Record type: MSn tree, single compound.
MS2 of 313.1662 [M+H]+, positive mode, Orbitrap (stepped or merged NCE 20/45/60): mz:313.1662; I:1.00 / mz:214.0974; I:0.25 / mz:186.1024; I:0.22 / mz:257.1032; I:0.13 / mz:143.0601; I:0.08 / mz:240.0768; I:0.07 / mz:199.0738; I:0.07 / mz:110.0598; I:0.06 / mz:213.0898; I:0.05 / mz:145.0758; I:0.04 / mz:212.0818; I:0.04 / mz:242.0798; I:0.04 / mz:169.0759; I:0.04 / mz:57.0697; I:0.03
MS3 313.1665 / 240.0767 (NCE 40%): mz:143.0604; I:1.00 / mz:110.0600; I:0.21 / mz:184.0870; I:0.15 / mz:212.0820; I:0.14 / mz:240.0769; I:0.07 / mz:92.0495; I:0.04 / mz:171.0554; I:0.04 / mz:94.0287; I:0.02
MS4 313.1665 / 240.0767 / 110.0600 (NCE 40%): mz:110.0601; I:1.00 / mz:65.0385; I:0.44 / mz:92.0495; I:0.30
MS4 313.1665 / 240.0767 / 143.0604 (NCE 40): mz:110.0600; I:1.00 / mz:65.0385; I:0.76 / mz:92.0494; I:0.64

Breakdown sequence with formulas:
C17H21N4O2+, minus C4H11N gives C13H10N3O2+
Which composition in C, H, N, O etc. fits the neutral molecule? C17H20N4O2
Tentative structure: n1(C)c(C(=O)NC(C)CC)cc2c(=O)n3cccc(C)c3nc21
